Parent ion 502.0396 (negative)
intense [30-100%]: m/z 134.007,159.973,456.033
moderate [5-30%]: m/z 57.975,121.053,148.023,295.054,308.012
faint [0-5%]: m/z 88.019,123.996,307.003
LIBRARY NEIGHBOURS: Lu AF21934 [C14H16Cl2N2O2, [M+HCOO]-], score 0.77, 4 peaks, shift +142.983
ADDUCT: [M+HCOO]-
FORMULA: C22H17Cl2N3O2S
PRECURSOR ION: C23H18Cl2N3O4S-
SMILES: Cc1cc(OCc2nc3ccccc3s2)ccc1NC(=O)Nc1ccc(Cl)c(Cl)c1
NAME: diflapolin
INSTRUMENT: Orbitrap ID-X, MSn scans merged into one pseudo-MS2
COLLISION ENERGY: stepped or merged NCE 15/20/40/60
